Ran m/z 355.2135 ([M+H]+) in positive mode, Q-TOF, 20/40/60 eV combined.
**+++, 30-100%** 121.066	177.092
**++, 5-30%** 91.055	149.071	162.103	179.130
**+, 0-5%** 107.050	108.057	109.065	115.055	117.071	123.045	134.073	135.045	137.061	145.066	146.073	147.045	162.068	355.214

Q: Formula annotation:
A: C20H26N4O2
Q: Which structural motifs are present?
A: methoxy; secondary amine; benzene ring; piperidine; pyrimidine
Q: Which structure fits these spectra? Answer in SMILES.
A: COc1ccc2c(c1)C(NC1CCN(c3ncccn3)CC1)CCCO2
